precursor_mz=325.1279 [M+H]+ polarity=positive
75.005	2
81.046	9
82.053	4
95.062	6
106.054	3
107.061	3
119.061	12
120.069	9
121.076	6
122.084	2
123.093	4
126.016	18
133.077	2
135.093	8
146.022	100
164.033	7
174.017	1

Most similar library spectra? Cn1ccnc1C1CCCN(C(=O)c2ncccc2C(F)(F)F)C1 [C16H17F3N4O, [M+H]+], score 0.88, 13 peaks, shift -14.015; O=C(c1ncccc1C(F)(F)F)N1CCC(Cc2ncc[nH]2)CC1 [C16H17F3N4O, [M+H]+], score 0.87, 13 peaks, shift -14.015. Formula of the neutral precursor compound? C15H15F3N4O. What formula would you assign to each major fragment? 146.022 C6H3F3N+, 121.076 C7H9N2+, 82.053 C4H6N2+. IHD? 9. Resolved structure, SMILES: O=C(c1ccc(C(F)(F)F)cn1)N1CCCC(c2ncc[nH]2)C1. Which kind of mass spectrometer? Bruker timsTOF Pro 2. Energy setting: 60 eV. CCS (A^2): 171.8.
